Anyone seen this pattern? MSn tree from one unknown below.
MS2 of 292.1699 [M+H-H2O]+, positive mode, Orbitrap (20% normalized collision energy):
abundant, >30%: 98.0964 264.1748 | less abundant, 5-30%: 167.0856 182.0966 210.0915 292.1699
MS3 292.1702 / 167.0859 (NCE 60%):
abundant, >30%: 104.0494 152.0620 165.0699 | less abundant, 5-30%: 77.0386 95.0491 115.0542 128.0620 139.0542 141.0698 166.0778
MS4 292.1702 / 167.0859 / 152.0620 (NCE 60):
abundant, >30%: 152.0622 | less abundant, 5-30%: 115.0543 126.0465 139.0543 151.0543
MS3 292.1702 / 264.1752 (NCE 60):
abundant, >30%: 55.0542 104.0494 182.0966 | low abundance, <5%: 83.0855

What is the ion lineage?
C20H22NO+, minus C7H11NO gives C13H11+, minus CH3 gives C12H8+
C20H22NO+, minus CO gives C19H22N+
formula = C20H23NO2
name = Benzenamine, N-cyclohexyl-alpha-hydroxy-alpha-phenyl-
smiles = O=C(NC1CCCCC1)C(O)(c1ccccc1)c1ccccc1
